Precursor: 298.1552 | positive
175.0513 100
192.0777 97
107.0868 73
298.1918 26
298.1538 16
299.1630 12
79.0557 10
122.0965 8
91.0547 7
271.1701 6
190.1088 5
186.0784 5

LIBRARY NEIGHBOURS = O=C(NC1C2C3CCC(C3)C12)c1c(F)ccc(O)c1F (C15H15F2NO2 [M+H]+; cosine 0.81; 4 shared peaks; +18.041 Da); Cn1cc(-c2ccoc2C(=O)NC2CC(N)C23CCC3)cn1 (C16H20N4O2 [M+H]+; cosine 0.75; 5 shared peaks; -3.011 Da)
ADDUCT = [M+H-NH3]+
FORMULA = C17H22N4O2
FRAGMENTS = 192.0777 C9H10N3O2+, 190.1088 C11H14N2O+, 186.0784 C11H10N2O+, 175.0513 C9H7N2O2+, 122.0965 C8H12N+, 107.0868 C8H11+, 91.0547 C7H7+, 79.0557 C6H7+
SMILES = Cn1cc(-c2ccoc2C(=O)NC2CCC3(CC2)CC3N)cn1
INSTRUMENT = Bruker timsTOF Pro 2
COLLISION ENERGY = 20 eV
CCS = 169.8
